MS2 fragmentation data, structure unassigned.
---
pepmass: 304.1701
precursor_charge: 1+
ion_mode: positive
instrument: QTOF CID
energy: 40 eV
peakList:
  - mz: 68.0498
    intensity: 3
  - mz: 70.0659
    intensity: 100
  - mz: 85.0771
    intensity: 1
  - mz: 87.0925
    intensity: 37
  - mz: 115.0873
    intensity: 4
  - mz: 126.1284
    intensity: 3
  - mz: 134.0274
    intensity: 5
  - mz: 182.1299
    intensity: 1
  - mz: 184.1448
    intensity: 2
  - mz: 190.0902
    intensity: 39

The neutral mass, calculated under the [M+H]+ assumption, is 304.1701 - 1.0073 = 303.1628 Da.
With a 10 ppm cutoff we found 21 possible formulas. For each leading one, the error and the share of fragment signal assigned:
C8H20F3N7O2 -0.8 ppm, 75%
C11H19F2N7O +3.0 ppm, 100%
C13H25N3O3S +3.8 ppm, 100%
C14H18FN7 +6.8 ppm, 98%
C10H21N7O4 -8.8 ppm, 77%
Both C13H25N3O3S and C11H19F2N7O annotate the same product ions, yet the formula is C13H25N3O3S (+3.8 ppm, RDBE 3).
Working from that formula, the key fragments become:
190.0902 C8H16NO2S+, loss of C5H10N2O
134.0274 C4H8NO2S+, loss of C9H18N2O
126.1284 C8H16N+, loss of C5H10N2O3S
115.0873 C5H11N2O+, loss of C8H15NO2S
87.0925 C4H11N2+, loss of C9H15NO3S
70.0659 C4H8N+, loss of C9H18N2O3S; pyrrolinium (proline/pyrrolidine immonium)
Structural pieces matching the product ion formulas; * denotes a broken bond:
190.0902 *C1CCCN1S(=O)(=O)CC(C)C
115.0873 *C(=O)N1CCNCC1
87.0925 *N1CCNCC1
The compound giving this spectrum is 1-[1-(2-methylpropanesulfonyl)pyrrolidine-2-carbonyl]piperazine, C13H25N3O3S, SMILES N1(C(=O)C2CCCN2S(=O)(=O)CC(C)C)CCNCC1.
